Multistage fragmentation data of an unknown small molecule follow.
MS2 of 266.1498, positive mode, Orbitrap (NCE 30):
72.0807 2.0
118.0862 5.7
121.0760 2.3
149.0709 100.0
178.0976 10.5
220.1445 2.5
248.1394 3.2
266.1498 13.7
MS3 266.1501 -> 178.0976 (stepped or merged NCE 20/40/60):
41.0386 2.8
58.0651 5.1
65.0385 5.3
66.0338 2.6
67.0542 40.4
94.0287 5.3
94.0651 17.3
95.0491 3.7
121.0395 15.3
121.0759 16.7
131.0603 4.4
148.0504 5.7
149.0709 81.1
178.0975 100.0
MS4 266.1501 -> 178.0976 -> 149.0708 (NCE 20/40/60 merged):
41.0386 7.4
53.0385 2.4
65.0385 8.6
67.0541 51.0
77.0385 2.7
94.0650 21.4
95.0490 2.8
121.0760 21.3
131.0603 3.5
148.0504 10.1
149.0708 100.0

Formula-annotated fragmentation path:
C13H20N3O3+ -(C4H8O2)-> C9H12N3O+ -(CH3N)-> C8H9N2O+
adduct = [M+H]+
formula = C13H19N3O3
smiles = CC(C)c1ncncc1C(=O)NCC(C)(C)C(=O)O
name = 2,2-dimethyl-3-{[4-(propan-2-yl)pyrimidin-5-yl]formamido}propanoic acid
